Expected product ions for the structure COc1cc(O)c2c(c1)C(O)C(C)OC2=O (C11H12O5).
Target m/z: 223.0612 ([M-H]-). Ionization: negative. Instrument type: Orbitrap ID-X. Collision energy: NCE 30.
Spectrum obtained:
strong (>30%): 164.0112 [C8H4O4-] 179.0346 [C9H7O4-]
medium (5-30%): 120.0214 [C7H4O2-] 223.0604 [C11H11O5-]
